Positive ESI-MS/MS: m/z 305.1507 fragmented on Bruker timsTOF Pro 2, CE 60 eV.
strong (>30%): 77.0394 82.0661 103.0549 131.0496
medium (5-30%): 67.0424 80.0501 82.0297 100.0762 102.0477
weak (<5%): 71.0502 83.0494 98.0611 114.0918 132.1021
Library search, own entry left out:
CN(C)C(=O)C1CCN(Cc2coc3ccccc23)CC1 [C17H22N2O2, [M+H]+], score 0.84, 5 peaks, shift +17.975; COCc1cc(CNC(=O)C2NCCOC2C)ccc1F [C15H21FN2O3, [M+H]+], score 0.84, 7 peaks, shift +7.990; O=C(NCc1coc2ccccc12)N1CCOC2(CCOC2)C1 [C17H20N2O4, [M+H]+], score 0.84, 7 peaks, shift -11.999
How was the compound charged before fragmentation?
[M+H]+
What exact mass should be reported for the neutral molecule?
304.1423
What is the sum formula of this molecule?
C16H20N2O4
Elemental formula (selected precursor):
C16H21N2O4+
Annotate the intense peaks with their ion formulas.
131.0496 C9H7O+, 103.0549 C8H7+, 100.0762 C5H10NO+, 82.0661 C5H8N+, 82.0297 C4H4NO+, 80.0501 C5H6N+, 77.0394 C6H5+, 67.0424 C4H5N+
What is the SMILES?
COCC1CC(O)CN1C(=O)NCc1coc2ccccc12
